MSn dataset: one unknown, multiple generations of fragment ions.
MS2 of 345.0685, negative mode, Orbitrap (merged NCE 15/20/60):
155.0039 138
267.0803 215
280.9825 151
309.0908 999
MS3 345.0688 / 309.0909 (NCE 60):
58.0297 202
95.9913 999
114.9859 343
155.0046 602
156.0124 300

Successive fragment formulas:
C14H18ClN2O4S-, minus ClH gives C14H17N2O4S-
{"adduct": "[M+Cl]-", "formula": "C14H18N2O4S", "smiles": "COC(=O)c1csc(NC(=O)C2(C)CCN(C(C)=O)C2)c1"}
